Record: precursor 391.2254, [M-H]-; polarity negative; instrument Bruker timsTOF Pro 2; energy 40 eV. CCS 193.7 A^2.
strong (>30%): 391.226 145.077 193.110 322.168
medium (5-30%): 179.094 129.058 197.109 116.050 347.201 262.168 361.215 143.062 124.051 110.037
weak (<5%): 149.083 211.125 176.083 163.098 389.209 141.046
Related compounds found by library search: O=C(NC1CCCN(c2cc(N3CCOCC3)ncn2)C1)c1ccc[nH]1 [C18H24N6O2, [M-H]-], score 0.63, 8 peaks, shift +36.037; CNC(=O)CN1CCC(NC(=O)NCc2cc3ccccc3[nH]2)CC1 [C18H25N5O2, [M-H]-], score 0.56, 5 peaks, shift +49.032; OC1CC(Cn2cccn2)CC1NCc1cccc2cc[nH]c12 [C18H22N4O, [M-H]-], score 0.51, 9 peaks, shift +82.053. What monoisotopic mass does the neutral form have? 392.2325. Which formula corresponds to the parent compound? C22H28N6O. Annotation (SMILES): c1cc(CNC2CCCN(c3cc(N4CCOCC4)ncn3)C2)c2[nH]ccc2c1. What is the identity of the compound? N-[(1H-indol-7-yl)methyl]-1-[6-(morpholin-4-yl)pyrimidin-4-yl]piperidin-3-amine.
